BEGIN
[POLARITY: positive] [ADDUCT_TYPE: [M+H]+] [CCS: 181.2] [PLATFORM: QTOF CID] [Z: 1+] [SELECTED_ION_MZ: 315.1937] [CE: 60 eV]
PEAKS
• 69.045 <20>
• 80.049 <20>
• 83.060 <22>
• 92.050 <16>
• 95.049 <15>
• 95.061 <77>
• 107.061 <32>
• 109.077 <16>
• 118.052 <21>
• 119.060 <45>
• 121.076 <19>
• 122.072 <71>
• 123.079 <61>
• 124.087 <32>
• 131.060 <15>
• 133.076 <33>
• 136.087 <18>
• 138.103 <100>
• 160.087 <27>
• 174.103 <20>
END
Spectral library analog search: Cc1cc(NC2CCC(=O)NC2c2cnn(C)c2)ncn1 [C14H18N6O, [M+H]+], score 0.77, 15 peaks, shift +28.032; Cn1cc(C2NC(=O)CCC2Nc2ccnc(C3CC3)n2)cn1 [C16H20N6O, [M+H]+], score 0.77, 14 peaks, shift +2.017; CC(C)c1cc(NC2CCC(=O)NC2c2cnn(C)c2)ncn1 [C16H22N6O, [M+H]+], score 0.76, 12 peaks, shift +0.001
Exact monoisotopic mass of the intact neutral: 314.1855
Based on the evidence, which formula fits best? C16H22N6O
Looking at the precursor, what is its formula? C16H23N6O+
Candidate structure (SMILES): CC(C)c1nccc(NC2CCC(=O)NC2c2cnn(C)c2)n1
Structure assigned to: (5R,6S)-6-(1-methyl-1H-pyrazol-4-yl)-5-{[2-(propan-2-yl)pyrimidin-4-yl]amino}piperidin-2-one
